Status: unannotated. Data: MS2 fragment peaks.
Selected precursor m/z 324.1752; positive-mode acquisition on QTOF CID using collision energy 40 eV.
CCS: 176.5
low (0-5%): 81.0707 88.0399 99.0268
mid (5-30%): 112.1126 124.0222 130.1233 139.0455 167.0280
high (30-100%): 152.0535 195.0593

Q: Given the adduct [M+H]+, what is the neutral mass? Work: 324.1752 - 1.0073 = 323.1679 Da.
Q: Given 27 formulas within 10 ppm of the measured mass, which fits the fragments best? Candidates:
C16H25N3O2S +3.6 ppm, 98%
C15H27ClFNO3 +4.9 ppm, 64%
C14H27FNO4P +5.4 ppm, 64%
C9H22FN9OS +8.4 ppm, 44%
C21H25NS -8.8 ppm, 39%
C15H27ClFNO3 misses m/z 152.0535; C16H25N3O2S gets it as C8H10NS+.
Scoring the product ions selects C16H25N3O2S (mass error +3.6 ppm, RDBE 6).
Interpretation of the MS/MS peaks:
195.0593 C9H11N2OS+, loss of C7H15NO
167.0280 C7H7N2OS+, loss of C9H19NO
152.0535 C8H10NS+, loss of C8H16N2O2
139.0455 C7H9NS+, loss of C9H17N2O2
130.1233 C7H16NO+, loss of C9H10N2OS
124.0222 C6H6NS+, loss of C10H20N2O2
112.1126 C7H14N+, loss of C9H12N2O2S
Fragment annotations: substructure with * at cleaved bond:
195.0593 *C(=O)NCCc1nc(C2CC2)cs1
152.0535 *CCc1nc(C2CC2)cs1
139.0455 *Cc1nc(C2CC2)cs1
130.1233 *N(C)CC1CCCC1O
Annotation: CN(CC1CCCC1O)C(=O)NCCc1nc(C2CC2)cs1, C16H25N3O2S
Caveat: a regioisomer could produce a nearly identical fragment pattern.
